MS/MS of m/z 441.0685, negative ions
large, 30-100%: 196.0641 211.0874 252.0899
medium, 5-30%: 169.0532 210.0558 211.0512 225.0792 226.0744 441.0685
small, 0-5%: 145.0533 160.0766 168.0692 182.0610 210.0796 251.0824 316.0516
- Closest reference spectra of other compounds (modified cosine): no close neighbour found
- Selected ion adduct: [M-H]-
- Possible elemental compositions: C19H14N4O9 (-0.7 ppm), C22H19ClN2O4S (+0.8 ppm), C23H15ClN6S (-2.2 ppm); 176 CHNOPSFCl formulas within 5 ppm
- Which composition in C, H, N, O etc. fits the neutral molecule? C22H19ClN2O4S
- Compound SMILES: Cc1ccc2c(c1)N(C)C(=O)c1cc(NS(=O)(=O)Cc3ccccc3Cl)ccc1O2
- MS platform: Orbitrap ID-X, MSn scans merged into one pseudo-MS2
- Collision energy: NCE 20/40/45/60 merged
